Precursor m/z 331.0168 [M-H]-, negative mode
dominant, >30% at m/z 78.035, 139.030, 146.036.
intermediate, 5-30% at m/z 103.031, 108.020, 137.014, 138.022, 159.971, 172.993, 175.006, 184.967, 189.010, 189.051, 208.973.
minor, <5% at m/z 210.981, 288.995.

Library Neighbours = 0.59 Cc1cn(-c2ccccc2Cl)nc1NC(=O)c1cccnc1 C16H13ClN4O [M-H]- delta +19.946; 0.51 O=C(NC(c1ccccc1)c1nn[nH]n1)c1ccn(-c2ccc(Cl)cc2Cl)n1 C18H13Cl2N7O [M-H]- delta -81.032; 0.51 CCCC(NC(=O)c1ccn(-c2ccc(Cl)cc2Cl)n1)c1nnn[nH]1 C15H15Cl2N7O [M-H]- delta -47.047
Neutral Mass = 332.0232
Formula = C15H10Cl2N4O
Fragments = 210.981 C9H5Cl2N2-, 175.006 C9H4ClN2-, 139.030 C9H3N2-, 138.022 C9H2N2-, 137.014 C9HN2-, 108.020 C4H2N3O-, 78.035 C5H4N-
Smiles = O=C(Nc1ccn(-c2ccc(Cl)cc2Cl)n1)c1cccnc1
Instrument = Bruker timsTOF Pro 2
Collision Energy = 60 eV
